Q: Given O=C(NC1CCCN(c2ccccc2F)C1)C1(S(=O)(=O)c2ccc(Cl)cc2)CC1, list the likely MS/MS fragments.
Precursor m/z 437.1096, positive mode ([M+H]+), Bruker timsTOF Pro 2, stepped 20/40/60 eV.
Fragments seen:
pic 122.0405 / 16, pic 124.0561 / 10, pic 136.0560 / 7, pic 138.9948 / 6, pic 150.0719 / 14, pic 178.1031 / 100, pic 326.0614 / 8, pic 437.1101 / 59
